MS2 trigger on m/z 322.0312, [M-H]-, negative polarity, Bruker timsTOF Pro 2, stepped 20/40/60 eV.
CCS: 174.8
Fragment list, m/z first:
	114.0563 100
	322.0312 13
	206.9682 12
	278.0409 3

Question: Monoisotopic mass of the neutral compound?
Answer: 323.0383
Question: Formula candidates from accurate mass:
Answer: C15H14ClNO3S (+0.6 ppm), C21H6FNO2 (+0.7 ppm), C7H18ClN3O5S2 (+2.6 ppm), C8H10F5N3O3S (+6.7 ppm); 88 CHNOPSFCl formulas within 10 ppm
Question: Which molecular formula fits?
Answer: C15H14ClNO3S
Question: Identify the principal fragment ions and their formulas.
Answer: 206.9682 C10H4ClOS-, 114.0563 C5H8NO2-
Question: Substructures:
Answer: carboxylic acid; amide; benzene ring; pyrrolidine; thiophene; aryl chloride
Question: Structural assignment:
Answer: O=C(O)C1CCCN1C(=O)Cc1csc2ccc(Cl)cc12
